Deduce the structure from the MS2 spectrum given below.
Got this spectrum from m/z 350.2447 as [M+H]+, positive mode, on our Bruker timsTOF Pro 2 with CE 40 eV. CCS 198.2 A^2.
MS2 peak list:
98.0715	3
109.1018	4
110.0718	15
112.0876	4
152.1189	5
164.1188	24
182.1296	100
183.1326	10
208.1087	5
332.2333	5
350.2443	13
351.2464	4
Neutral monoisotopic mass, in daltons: 349.2365. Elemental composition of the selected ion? C19H32N3O3+. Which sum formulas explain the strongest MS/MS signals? 332.2333 C19H30N3O2+; 182.1296 C9H16N3O+; 164.1188 C9H14N3+; 152.1189 C8H14N3+; 110.0718 C5H8N3+. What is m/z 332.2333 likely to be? C19H30N3O2+. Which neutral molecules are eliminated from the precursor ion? H2O (water) to 332.2333. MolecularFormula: C19H31N3O3. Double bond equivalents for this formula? 6. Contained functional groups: amide, pyrazole. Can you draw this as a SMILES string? CC(C)C1CC(CC(=O)Nc2cc(C3CCCOC3)nn2C)CCO1.
